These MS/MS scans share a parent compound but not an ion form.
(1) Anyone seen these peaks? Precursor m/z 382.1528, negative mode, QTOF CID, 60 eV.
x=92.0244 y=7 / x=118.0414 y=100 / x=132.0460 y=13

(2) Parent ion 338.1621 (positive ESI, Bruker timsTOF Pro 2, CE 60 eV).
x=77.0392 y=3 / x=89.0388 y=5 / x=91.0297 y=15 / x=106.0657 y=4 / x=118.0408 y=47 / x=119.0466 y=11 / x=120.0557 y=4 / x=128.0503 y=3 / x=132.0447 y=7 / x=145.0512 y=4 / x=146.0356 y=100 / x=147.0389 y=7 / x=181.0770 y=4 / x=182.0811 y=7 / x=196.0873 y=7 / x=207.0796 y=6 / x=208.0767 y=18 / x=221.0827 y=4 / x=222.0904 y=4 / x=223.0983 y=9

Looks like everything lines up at 337.1546 from 382.1528 as [M+HCOO]-; 337.1548 from 338.1621 as [M+H]+ neutral.
FORMULA	C18H19N5O2
FRAGMENTS	from the [M+H]+ precursor, 223.0983 C13H11N4+, 146.0356 C7H4N3O+, 132.0447 C8H6NO+, 118.0408 C6H4N3+, 89.0388 C7H5+
SMILES	Cc1ccc(NC(=O)c2cn3cccnc3n2)cc1C(=O)NC(C)C
